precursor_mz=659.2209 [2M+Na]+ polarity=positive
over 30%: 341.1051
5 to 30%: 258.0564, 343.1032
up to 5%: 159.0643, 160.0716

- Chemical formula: C15H18N4O2S
- Name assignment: 1-cyclopropyl-5-[1-(2,3-dihydro-1H-indene-5-sulfonyl)ethyl]-1H-1,2,3,4-tetrazole
- Annotation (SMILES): CC(c1nnnn1C1CC1)S(=O)(=O)c1ccc2c(c1)CCC2
- Instrument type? Bruker timsTOF Pro 2
- Energy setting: stepped 20/40/60 eV
- CCS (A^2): 256.8
